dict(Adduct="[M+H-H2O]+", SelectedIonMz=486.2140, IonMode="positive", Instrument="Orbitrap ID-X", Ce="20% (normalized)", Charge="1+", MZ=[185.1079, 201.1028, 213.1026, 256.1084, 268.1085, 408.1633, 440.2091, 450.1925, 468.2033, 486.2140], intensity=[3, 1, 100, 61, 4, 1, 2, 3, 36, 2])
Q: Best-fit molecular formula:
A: C27H29N5O5
Q: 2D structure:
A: C1(C)(C)NC2N(C1=O)c1ccccc1C2(O)CC1C(=O)NC(O)(C(C)C)c2nc3ccccc3c(=O)n21
Q: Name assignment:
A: Scequinadoline I
